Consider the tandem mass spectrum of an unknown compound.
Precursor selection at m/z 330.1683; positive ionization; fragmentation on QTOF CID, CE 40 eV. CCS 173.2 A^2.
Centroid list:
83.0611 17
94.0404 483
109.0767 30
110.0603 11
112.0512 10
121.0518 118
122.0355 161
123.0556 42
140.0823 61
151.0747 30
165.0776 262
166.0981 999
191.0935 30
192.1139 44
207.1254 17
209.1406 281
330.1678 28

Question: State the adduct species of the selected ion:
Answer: [M+H]+
Question: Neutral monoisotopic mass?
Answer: 329.1600
Question: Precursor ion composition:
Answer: C15H20N7O2+
Question: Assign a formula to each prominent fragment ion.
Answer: 209.1406 C10H17N4O+, 166.0981 C8H12N3O+, 165.0776 C7H9N4O+, 122.0355 C5H4N3O+, 94.0404 C4H4N3+
Question: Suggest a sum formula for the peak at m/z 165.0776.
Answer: C7H9N4O+
Question: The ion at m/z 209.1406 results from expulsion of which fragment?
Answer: C5H3N3O
Question: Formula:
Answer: C15H19N7O2
Question: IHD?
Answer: 10
Question: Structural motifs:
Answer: amide, methoxy, aniline nitrogen, piperazine, pyrimidine
Question: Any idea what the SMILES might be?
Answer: COc1cc(C)nc(N2CCN(C(=O)c3nccnc3N)CC2)n1
Question: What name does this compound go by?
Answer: 3-[4-(4-methoxy-6-methylpyrimidin-2-yl)piperazine-1-carbonyl]pyrazin-2-amine
